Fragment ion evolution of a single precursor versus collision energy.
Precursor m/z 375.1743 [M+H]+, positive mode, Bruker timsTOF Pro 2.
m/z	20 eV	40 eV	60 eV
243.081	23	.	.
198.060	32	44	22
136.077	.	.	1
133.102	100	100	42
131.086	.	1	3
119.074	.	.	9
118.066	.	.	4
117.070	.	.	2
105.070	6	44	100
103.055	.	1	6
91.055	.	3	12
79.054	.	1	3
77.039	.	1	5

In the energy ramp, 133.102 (C10H13+) starts as the base peak and 105.070 (C8H9+) ends as it.
FORMULA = C20H26N2O3S
SMILES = CCc1ccc(C(C)NC(=O)CNc2cc(S(C)(=O)=O)ccc2C)cc1
